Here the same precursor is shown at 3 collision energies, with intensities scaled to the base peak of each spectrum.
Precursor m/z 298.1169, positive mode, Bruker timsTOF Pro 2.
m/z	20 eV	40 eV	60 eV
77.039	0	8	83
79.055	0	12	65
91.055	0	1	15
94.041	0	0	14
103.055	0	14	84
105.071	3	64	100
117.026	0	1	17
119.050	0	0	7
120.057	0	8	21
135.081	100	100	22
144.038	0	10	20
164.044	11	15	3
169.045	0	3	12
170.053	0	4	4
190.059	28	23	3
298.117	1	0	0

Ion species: [M+H]+
Empirical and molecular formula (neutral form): C14H14F3N3O
Tentative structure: COc1ccccc1C(C)Nc1nccc(C(F)(F)F)n1
